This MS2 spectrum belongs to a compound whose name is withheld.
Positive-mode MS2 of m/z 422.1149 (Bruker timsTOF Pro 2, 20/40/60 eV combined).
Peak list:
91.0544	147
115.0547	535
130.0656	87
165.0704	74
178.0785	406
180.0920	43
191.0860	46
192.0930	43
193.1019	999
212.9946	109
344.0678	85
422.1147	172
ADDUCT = [M+H]+
FORMULA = C20H18F3N3O2S
SMILES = Cn1cc(S(=O)(=O)N2Cc3ccccc3C(c3ccccc3)C2)c(C(F)(F)F)n1
